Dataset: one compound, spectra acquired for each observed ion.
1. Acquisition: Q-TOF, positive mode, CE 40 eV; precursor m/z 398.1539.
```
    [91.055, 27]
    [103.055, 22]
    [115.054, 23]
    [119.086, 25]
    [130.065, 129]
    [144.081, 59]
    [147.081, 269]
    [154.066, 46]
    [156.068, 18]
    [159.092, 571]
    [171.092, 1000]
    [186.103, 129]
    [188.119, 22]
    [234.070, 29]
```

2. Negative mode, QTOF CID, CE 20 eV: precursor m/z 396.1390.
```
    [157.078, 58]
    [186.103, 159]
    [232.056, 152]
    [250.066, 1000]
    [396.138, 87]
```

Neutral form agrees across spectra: 397.1466 from 398.1539 as [M+H]+, 397.1463 from 396.1390 as [M-H]-.
Top-ranked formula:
C21H23N3O3S
Key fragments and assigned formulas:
from the [M+H]+ precursor, 186.103 C11H12N3+; 171.092 C11H11N2+; 159.092 C10H11N2+; 154.066 C11H8N+; 147.081 C10H11O+
Assigned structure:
Cn1cc(CNS(=O)(=O)CCc2ccc3c(c2)CCO3)c(-c2ccccc2)n1
